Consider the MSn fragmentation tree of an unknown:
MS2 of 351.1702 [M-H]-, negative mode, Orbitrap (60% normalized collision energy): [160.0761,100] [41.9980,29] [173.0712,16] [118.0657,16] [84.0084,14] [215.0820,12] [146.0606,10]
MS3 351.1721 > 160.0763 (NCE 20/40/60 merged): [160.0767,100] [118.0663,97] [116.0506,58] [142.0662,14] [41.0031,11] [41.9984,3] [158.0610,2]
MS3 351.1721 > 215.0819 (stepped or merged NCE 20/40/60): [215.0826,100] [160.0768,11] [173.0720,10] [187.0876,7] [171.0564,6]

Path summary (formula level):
C21H23N2O3- -(C11H13NO2)-> C10H10NO-
C21H23N2O3- -(C9H12O)-> C12H11N2O2-
{"formula": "C21H24N2O3", "smiles": "CC(=O)N1CCc2cc(C(=O)NCC(O)c3cc(C)cc(C)c3)ccc21"}
